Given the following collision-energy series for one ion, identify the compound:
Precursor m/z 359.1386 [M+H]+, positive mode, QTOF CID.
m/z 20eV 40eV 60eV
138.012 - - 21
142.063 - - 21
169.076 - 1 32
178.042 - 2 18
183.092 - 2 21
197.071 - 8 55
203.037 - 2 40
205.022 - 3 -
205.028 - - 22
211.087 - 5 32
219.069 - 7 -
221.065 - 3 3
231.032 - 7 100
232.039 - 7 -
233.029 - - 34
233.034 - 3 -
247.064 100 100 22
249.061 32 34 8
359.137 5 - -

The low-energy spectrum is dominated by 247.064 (C13H12ClN2O+), the high-energy spectrum by 231.032 (C12H8ClN2O+).
{"fragments": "247.064 C13H12ClN2O+; 231.032 C12H8ClN2O+; 211.087 C13H11N2O+; 203.037 C11H8ClN2+; 197.071 C12H9N2O+; 183.092 C12H11N2+; 169.076 C11H9N2+", "formula": "C17H19ClN6O", "smiles": "c1cc(-n2ncc(C(=O)NCc3cn(C)nn3)c2C(C)C)ccc1Cl"}
